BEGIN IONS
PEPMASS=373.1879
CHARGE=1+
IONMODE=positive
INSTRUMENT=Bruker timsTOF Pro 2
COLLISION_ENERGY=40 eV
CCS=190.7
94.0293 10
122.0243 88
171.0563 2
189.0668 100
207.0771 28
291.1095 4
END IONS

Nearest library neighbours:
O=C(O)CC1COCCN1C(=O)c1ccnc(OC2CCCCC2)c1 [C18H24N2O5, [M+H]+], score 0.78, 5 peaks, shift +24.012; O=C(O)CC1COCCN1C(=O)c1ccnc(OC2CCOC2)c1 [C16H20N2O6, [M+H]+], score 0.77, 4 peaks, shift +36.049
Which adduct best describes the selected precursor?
[M+H]+
What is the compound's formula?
C19H24N4O4
Annotated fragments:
291.1095 C13H15N4O4+, 207.0771 C10H11N2O3+, 189.0668 C10H9N2O2+, 122.0243 C6H4NO2+, 94.0293 C5H4NO+
Inferred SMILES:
Cc1nnc(C2CC(O)CN2C(=O)c2ccnc(OC3CCCCC3)c2)o1
Name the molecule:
(3R,5R)-1-[2-(cyclohexyloxy)pyridine-4-carbonyl]-5-(5-methyl-1,3,4-oxadiazol-2-yl)pyrrolidin-3-ol
